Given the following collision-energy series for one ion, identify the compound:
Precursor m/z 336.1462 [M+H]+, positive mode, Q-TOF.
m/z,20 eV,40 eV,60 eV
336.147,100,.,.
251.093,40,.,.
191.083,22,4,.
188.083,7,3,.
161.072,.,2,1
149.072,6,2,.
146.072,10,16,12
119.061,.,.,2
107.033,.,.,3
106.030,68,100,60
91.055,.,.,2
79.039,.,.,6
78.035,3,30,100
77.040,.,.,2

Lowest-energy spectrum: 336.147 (C18H18N5O2+) on top. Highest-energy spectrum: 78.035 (C5H4N+) on top.
Which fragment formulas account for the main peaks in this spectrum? 191.083 C10H11N2O2+, 146.072 C8H8N3+, 106.030 C6H4NO+, 78.035 C5H4N+. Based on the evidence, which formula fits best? C18H17N5O2. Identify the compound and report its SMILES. O=C(c1cccnc1)N1CCOCC1c1ncnn1-c1ccccc1. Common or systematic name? 3-(1-phenyl-1H-1,2,4-triazol-5-yl)-4-(pyridine-3-carbonyl)morpholine.
